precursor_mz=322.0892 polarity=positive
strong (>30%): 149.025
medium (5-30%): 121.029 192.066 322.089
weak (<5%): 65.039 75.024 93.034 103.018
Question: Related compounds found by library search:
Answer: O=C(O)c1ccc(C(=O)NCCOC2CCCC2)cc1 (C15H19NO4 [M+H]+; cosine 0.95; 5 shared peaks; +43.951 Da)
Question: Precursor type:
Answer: [M+H]+
Question: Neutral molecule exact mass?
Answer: 321.0813
Question: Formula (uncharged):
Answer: C16H13F2NO4
Question: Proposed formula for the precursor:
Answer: C16H14F2NO4+
Question: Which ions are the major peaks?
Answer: 121.029 C7H5O2+
Question: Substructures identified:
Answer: carboxylic acid; amide; benzene ring; aryl fluoride
Question: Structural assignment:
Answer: c1cc(OCCNC(=O)c2cccc(C(=O)O)c2)c(F)cc1F
Question: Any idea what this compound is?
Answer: 3-{[2-(2,4-difluorophenoxy)ethyl]carbamoyl}benzoic acid
Question: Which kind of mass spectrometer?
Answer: Bruker timsTOF Pro 2
Question: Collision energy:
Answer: 20/40/60 eV combined
Question: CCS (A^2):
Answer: 174.7
